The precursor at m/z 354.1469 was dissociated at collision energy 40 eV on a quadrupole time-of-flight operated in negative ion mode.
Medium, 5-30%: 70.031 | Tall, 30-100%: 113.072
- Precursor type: [M+HCOO]-
- Monoisotopic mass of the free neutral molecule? 309.1489
- Formulas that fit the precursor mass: C13H22F3N3S (+0.1 ppm), C15H20FN3O3 (-0.6 ppm), C13H25FNO4P (-5.9 ppm), C8H23N9S2 (-10.0 ppm); 27 CHNOPSFCl formulas within 10 ppm
- Which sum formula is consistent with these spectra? C15H20FN3O3
- What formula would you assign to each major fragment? 113.072 C5H9N2O-, 70.031 C3H4NO-
- Which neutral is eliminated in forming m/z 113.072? C11H12FNO4
- Functional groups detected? amide; methoxy; urea; benzene ring; pyrrolidine; aryl fluoride
- Inferred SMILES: CC(NC(=O)N1CCC(C(N)=O)C1)c1ccc(OC)c(F)c1
- Identified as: N1-[1-(3-fluoro-4-methoxyphenyl)ethyl]pyrrolidine-1,3-dicarboxamide
